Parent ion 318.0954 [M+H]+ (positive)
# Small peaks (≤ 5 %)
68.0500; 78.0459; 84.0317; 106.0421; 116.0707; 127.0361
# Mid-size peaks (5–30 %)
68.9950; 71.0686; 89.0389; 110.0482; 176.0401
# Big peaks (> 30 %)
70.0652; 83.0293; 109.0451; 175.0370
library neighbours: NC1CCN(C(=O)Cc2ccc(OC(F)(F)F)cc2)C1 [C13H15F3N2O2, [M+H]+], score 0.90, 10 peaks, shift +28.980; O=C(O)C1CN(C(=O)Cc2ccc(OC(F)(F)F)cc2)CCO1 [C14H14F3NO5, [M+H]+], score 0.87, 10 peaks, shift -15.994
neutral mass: 317.0875
formula: C14H14F3NO4
fragments: 175.0370 C8H6F3O+; 89.0389 C7H5+; 70.0652 C4H8N+; 68.9950 CF3+
diagnostic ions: 70.0652 = pyrrolinium (proline/pyrrolidine immonium)
smiles: O=C(O)C1CCCN1C(=O)Cc1cccc(OC(F)(F)F)c1
instrument: Bruker timsTOF Pro 2
collision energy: 60 eV
ccs: 168.0
